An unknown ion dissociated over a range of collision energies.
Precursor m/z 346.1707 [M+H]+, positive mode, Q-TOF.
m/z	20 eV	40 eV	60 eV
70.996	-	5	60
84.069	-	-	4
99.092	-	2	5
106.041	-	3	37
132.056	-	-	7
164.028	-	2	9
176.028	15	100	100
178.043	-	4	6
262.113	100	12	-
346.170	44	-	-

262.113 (C12H16N5S+) is most intense at low collision energy but is overtaken by 176.028 (C8H6N3S+) at high collision energy.
{"formula": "C17H23N5OS", "smiles": "CC(C)CC(=O)N1CCN(Cc2csc(-c3ncccn3)n2)CC1"}
